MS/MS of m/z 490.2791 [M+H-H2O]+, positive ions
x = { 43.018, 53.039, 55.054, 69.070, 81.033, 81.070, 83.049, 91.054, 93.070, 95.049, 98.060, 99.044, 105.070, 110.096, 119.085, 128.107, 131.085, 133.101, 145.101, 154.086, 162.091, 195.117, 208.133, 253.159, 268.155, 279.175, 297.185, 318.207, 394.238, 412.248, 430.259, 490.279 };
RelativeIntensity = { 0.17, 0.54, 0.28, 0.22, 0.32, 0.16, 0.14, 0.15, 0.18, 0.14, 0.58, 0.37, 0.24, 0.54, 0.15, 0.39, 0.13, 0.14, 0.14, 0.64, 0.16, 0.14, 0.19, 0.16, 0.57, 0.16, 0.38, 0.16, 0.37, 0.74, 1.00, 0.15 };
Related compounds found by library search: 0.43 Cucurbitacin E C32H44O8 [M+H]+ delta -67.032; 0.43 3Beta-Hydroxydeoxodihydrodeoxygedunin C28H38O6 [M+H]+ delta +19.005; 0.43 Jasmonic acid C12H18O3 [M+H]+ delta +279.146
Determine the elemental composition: C27H41NO8
Major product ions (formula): 430.259 C25H36NO5+; 412.248 C25H34NO4+; 268.155 C14H22NO4+; 154.086 C8H12NO2+; 128.107 C7H14NO+; 110.096 C7H12N+; 98.060 C5H8NO+; 53.039 C4H5+
Observed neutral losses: C2H4O2 (acetic acid) to 430.259
Biosynthetic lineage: Fatty acids > Fatty amides > N-acyl amines
Can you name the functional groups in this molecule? ester, amide, alcohol, epoxide
Putative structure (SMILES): CC(=O)OC(C)C=CC(=O)NC1CC(C)C(CC=C(C)C=CC2OC(C)(O)CC3(CO3)C2O)OC1C
Instrument: Orbitrap ID-X, MSn scans merged into one pseudo-MS2
Energy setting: NCE 15/20/40/60 merged
